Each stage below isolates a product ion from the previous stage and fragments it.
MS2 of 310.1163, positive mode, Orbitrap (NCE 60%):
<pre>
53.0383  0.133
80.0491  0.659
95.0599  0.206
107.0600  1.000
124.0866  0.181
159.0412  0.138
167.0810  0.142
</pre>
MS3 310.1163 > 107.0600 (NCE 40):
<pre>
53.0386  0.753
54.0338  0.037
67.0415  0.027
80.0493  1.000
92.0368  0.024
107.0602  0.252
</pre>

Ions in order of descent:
C15H15F3N3O+ -(C9H8F3NO)-> C6H7N2+
{"adduct": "[M+H]+", "formula": "C15H14F3N3O", "name": "1-{1H,4H,5H,6H,7H-IMIDAZO[4,5-C]PYRIDIN-5-YL}-2-[3-(TRIFLUOROMETHYL)PHENYL]ETHAN-1-ONE", "smiles": "O=C(Cc1cccc(C(F)(F)F)c1)N1CCc2nc[nH]c2C1"}
